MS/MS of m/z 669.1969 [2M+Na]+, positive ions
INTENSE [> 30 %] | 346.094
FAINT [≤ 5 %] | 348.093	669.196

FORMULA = C15H18ClN3O3
INSTRUMENT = Bruker timsTOF Pro 2
COLLISION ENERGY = 20 eV
CCS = 240.4
